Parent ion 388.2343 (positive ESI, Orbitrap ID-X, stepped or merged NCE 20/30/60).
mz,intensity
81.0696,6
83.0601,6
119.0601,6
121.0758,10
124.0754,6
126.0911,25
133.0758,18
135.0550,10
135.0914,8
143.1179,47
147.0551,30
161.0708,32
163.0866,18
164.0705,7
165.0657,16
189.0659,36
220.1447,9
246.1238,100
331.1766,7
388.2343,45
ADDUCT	[M+H]+
NEUTRAL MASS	387.2270
FORMULA	C20H29N5O3
GROUPS	amide, lactam, piperidine, imidazole
SMILES	NC(=O)CC1CCCN(C(=O)C2CCC(=O)N(C3CC3)C2c2cncn2C)C1
